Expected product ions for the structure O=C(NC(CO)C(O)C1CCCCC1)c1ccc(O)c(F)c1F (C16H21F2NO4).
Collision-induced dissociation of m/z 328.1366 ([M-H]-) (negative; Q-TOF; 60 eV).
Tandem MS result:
(89.004; 7) = C6HO-
(109.010; 16) = C6H2FO-
(128.008; 14) = C6H2F2O-
(129.016; 100) = C6H3F2O-
(154.011; 19) = C7H2F2NO-
(168.027; 3) = C8H4F2NO-
(198.037; 6) = C9H6F2NO2-
